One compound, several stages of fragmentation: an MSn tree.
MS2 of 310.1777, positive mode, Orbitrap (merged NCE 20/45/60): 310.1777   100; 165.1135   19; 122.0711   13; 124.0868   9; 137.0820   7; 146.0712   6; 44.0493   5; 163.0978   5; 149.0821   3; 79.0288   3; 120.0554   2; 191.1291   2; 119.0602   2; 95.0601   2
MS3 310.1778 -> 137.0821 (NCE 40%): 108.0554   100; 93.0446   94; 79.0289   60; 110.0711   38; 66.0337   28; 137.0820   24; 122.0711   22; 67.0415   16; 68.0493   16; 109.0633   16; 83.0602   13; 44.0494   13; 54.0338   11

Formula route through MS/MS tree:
C16H20N7+ -(C10H11N3)-> C6H9N4+
Q: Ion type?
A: [M+H]+
Q: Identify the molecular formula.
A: C16H19N7
Q: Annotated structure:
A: CN(C)c1ccc(N2CCN(c3cnccc3C#N)CC2)nn1
